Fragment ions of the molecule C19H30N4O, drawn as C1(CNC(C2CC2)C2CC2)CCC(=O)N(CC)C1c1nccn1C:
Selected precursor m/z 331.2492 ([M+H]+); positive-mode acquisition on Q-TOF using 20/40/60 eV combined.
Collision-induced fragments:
331.250 = 95%
286.193 = 3%
237.172 = 12%
208.146 = 11%
192.114 = 4%
177.140 = 34%
163.088 = 19%
135.093 = 4%
126.092 = 29%
121.077 = 6%
95.087 = 100%
93.071 = 15%
91.056 = 4%
83.062 = 6%
80.063 = 2%
79.056 = 2%
77.040 = 5%
67.056 = 4%
Collision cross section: 181.5
